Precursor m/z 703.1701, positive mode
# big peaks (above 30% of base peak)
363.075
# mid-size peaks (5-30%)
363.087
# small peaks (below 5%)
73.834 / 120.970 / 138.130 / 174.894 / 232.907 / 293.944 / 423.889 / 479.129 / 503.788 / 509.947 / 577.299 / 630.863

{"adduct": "[2M+Na]+", "formula": "C14H21BrN4O", "precursor_ion": "C28H42Br2N8NaO2+", "groups": "amide, tertiary amine, pyridine, aryl bromide", "smiles": "CCC(C(N)=O)N1CCc2c(Br)cnc(N(C)C)c2C1", "instrument": "Bruker timsTOF Pro 2", "collision_energy": "20/40/60 eV combined", "ccs": "228.0"}
